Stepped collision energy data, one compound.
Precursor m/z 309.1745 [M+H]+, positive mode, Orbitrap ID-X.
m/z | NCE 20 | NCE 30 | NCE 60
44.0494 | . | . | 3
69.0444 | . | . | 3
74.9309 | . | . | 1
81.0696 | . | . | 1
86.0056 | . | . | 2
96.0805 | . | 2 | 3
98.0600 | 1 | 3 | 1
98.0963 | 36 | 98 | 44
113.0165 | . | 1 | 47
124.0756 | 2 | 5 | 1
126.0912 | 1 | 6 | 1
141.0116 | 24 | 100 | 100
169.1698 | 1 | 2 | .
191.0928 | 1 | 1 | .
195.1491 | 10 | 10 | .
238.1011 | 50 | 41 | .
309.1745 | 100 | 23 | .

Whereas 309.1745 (C15H25N4OS+) is the most intense fragment under gentle conditions, 141.0116 (C5H5N2OS+) prevails under harsh ones.
Product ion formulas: 238.1011 C11H16N3OS+; 195.1491 C11H19N2O+; 141.0116 C5H5N2OS+; 113.0165 C4H5N2S+; 98.0963 C6H12N+
Neutral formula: C15H24N4OS
Annotated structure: CNc1ncc(C(=O)N2CCCC(N3CCCC3)CC2)s1
